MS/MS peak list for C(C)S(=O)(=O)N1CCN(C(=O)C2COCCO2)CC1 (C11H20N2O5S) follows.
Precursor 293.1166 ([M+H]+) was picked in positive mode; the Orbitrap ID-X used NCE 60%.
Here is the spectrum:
m/z: 41.038; 43.018; 44.049; 56.049; 57.057; 59.049; 69.033; 70.065; 73.028; 85.076; 86.083; 87.044; 87.091; 99.091; 179.085
norm. int.: 5; 12; 17; 5; 8; 16; 4; 3; 2; 63; 38; 100; 14; 3; 6
ann: C3H5+; C2H3O+; C2H6N+; C3H6N+; C3H7N+; C3H7O+; C4H5O+; C4H8N+; C3H5O2+; C4H9N2+; C4H10N2+; C4H7O2+; C4H11N2+; C5H11N2+; C6H15N2O2S+
